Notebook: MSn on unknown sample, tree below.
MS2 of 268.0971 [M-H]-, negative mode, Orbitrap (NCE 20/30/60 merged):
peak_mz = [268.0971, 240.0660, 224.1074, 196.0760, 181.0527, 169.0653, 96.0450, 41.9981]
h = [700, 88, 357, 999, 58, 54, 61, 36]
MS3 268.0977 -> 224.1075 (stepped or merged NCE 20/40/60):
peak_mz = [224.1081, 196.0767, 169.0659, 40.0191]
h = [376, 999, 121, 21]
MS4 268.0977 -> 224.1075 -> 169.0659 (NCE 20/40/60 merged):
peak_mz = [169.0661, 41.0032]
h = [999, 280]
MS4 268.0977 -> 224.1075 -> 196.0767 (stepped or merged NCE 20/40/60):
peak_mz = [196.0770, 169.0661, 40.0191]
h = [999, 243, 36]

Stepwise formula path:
C16H14NO3- -(CO2)-> C15H14NO- -(C3H5N)-> C12H9O-
C16H14NO3- -(CO2)-> C15H14NO- -(C2H4)-> C13H10NO-
1. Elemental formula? C16H15NO3
2. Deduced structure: O=C(NC1(C(=O)O)CCC1)c1ccc2ccccc2c1
